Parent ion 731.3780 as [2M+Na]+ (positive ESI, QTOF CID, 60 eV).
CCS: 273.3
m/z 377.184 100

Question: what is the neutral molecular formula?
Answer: C21H26N2O3
